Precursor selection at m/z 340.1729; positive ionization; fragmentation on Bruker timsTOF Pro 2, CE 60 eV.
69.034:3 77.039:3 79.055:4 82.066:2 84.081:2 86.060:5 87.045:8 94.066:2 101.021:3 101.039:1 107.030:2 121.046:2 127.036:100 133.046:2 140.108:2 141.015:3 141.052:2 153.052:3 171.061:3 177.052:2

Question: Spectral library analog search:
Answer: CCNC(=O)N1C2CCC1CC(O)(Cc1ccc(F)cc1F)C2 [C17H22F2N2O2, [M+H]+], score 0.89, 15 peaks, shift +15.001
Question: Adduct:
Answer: [M+H]+
Question: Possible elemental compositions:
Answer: C15H24F3NO4 (-0.4 ppm), C18H23F2NO3 (+3.0 ppm), C15H25ClF3N3 (-9.7 ppm); 35 CHNOPSFCl formulas within 10 ppm
Question: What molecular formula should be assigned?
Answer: C18H23F2NO3
Question: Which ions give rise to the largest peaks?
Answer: 153.052 C9H7F2+; 127.036 C7H5F2+; 87.045 C4H7O2+; 86.060 C4H8NO+; 77.039 C6H5+
Question: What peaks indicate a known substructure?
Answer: 84.081 = tetrahydropyridinium (piperidine type), 77.039 = phenyl
Question: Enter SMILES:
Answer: O=C(O)CCCN1C2CCC1CC(O)(Cc1ccc(F)cc1F)C2
